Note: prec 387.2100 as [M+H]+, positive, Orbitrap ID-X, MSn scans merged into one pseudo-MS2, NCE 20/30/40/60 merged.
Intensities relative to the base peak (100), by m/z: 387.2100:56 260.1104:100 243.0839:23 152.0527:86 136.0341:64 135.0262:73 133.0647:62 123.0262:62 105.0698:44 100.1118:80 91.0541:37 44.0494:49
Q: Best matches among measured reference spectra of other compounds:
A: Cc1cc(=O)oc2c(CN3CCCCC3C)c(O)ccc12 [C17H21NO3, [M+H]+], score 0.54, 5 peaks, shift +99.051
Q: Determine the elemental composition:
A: C22H30N2O2S
Q: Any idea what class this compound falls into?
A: Carboxylic acids and derivatives / Amino acids, peptides, and analogues
Q: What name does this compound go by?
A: RU-SKI 43
Q: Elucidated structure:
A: C(NCC(C)CC)C(=O)N1CCc2sccc2C1COc1cccc(C)c1
